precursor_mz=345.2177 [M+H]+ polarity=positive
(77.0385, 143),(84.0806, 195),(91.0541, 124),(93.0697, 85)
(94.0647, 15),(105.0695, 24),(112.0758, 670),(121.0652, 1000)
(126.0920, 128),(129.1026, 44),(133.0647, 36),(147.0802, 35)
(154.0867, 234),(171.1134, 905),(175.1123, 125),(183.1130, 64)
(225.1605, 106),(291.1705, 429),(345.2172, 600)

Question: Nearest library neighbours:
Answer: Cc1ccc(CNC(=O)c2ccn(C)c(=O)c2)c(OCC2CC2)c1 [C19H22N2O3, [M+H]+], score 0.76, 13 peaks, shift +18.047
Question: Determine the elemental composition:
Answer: C20H28N2O3
Question: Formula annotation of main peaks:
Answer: 291.1705 C16H23N2O3+; 171.1134 C8H15N2O2+; 154.0867 C8H12NO2+; 121.0652 C8H9O+; 112.0758 C6H10NO+
Question: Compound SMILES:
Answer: CC(=O)N1CCC(C(=O)NCc2ccc(C)cc2OCC2CC2)CC1
Question: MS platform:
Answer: Bruker timsTOF Pro 2
Question: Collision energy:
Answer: 20/40/60 eV combined
Question: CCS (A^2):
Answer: 183.2
